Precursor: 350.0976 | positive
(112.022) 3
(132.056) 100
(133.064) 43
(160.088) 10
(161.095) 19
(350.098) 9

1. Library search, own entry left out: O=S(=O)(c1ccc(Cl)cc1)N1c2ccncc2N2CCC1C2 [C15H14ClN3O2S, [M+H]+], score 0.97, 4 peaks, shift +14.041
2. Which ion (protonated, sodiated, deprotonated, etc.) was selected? [M+H]+
3. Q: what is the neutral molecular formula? C16H16FN3O3S
4. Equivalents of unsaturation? 10
5. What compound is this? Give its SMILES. COc1ccc(S(=O)(=O)N2c3ccncc3N3CCC2C3)cc1F
6. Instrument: Bruker timsTOF Pro 2
7. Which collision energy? 40 eV
8. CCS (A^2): 177.6
